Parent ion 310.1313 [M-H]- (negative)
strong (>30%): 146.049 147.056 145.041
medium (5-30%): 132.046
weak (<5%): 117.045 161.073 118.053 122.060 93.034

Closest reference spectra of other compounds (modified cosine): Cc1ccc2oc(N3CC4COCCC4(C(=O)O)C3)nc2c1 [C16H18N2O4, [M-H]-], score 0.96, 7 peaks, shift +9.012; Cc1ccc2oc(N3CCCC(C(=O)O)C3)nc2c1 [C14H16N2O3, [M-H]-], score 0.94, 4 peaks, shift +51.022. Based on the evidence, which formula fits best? C16H17N5O2. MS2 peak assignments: 147.056 C8H7N2O-, 145.041 C8H5N2O-, 132.046 C8H6NO-. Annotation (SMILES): c1(C)ccc2oc(N3CCN(C(=O)c4cn[nH]c4)CC3)nc2c1. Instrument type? Bruker timsTOF Pro 2. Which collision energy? 60 eV. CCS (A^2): 185.6.
